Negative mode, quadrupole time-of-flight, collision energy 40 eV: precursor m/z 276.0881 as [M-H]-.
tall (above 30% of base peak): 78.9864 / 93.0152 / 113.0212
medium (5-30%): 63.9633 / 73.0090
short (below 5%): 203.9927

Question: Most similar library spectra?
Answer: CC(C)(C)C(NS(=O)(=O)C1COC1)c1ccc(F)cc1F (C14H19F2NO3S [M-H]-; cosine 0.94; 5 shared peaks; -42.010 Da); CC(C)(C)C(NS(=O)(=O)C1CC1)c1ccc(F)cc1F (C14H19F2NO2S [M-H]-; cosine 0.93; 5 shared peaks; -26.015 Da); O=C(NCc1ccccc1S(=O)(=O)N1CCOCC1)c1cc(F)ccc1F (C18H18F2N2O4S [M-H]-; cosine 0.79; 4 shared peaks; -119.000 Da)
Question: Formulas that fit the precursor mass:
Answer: C12H17F2NO2S (+2.1 ppm), C9H16ClN5O3 (+4.4 ppm), C8H16N5O4P (+5.0 ppm); 20 CHNOPSFCl formulas within 10 ppm
Question: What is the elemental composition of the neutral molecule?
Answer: C12H17F2NO2S
Question: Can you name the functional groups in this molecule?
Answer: sulfonamide; benzene ring; aryl fluoride
Question: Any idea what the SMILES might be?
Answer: CC(C)(C)C(NS(C)(=O)=O)c1ccc(F)cc1F
